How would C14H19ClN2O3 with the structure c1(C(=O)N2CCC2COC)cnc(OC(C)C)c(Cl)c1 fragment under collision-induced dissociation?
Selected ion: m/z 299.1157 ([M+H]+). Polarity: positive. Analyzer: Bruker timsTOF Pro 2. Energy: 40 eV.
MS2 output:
(155.9856,100) (C6H3ClNO2+)
(127.9908,20) (C5H3ClNO+)
(70.0655,7) (C4H8N+)
(72.9842,6)
(169.0166,3) (C7H6ClN2O+)
(99.9954,3) (C4H3ClN+)
(197.0124,2) (C8H6ClN2O2+)
